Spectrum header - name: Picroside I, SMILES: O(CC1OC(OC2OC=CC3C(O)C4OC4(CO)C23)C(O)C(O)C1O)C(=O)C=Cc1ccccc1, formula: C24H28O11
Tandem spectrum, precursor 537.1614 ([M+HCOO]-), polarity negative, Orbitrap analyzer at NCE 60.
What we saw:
m/e	int	annotation
44.9977	89	CHO2-
85.0292	53	C4H5O2-
97.0291	73	C5H5O2-
125.0240	37	C6H5O3-
147.0446	100	C9H7O2-
